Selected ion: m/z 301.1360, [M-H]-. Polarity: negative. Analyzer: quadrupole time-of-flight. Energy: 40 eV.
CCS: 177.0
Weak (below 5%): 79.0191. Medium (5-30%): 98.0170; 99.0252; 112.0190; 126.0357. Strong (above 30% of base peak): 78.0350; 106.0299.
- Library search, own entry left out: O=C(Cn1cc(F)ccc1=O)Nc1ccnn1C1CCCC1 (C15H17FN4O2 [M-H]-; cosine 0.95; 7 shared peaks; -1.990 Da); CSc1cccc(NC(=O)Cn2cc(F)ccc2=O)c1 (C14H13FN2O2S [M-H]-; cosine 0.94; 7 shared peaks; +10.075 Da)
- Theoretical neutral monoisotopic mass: 302.1431
- Composition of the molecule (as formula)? C17H19FN2O2
- Looking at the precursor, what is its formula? C17H18FN2O2-
- Assign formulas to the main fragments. 126.0357 C6H5FNO-; 106.0299 C6H4NO-; 79.0191 C5H3O-; 78.0350 C5H4N-
- Output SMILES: CCc1ccc(C(C)NC(=O)Cn2cc(F)ccc2=O)cc1
